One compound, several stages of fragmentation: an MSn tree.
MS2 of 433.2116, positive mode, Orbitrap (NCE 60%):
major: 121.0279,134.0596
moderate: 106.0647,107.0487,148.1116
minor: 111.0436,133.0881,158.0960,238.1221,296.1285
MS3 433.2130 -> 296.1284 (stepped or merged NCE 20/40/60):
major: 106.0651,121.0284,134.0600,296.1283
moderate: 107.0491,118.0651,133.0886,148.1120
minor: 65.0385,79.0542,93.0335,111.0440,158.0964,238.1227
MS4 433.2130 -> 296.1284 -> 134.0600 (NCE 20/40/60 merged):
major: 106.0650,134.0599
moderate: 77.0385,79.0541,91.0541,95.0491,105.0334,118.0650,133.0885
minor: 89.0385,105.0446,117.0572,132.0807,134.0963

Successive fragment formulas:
C26H29N2O4+ -(C8H11NO)-> C18H18NO3+ -(C10H10O2)-> C8H8NO+
{"adduct": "[M+H]+", "formula": "C26H28N2O4", "smiles": "CCOc1ccccc1NC(=O)c1ccc(OCC(=O)Nc2ccccc2C(C)C)cc1"}
